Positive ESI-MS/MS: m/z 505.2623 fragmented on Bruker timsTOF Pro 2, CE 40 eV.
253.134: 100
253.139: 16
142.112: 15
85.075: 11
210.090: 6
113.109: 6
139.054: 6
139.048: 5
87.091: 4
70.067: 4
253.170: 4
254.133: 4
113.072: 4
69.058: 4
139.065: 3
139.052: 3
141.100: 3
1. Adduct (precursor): [2M+H]+
2. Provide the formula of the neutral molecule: C13H17FN2O2
3. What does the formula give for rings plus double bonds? 6
4. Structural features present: amide, secondary amine, benzene ring, piperazine, aryl fluoride
5. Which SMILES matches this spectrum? CC(Oc1ccccc1F)C(=O)N1CCNCC1
